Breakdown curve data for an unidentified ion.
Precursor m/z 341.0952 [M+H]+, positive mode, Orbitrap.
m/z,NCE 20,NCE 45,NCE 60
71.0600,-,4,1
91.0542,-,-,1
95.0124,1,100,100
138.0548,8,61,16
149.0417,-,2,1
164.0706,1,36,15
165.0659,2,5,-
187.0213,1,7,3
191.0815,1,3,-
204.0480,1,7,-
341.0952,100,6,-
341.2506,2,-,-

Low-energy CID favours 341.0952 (C18H17N2O3S+), whereas high-energy CID favours 95.0124 (C5H3O2+).
- Peak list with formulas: 164.0706 C9H10NO2+; 138.0548 C7H8NO2+; 95.0124 C5H3O2+
- Identify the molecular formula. C18H16N2O3S
- Putative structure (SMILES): O=C(c1ccco1)N1CCN(c2csc3ccccc3c2=O)CC1
